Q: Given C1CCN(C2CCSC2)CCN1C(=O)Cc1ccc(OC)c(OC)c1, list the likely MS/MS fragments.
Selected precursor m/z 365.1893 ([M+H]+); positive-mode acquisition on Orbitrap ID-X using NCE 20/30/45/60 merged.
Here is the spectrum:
Big peaks (> 30 %):
87.026 151.075 365.189
Mid-size peaks (5–30 %):
58.065 101.107 187.126 236.128 279.171
